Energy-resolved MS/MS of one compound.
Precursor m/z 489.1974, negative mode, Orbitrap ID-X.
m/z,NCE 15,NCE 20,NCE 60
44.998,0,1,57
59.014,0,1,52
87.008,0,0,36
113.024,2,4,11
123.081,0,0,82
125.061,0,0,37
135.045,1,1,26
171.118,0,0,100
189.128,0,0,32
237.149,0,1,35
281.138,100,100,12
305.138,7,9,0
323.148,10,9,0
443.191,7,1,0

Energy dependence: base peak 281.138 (C15H21O5-) at low CE -> 171.118 (C13H15-) at high CE.
Which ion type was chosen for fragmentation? [M+HCOO]-
Write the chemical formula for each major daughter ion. 323.148 C17H23O6-, 281.138 C15H21O5-, 237.149 C14H21O3-, 189.128 C13H17O-, 171.118 C13H15-, 135.045 C8H7O2-, 125.061 C7H9O2-, 123.081 C8H11O-
Deduce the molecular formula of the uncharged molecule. C21H32O10
SMILES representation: CC(C=CC1(O)C2(C)COC1(C)CC(O)C2)=CC(=O)OC1OC(CO)C(O)C(O)C1O
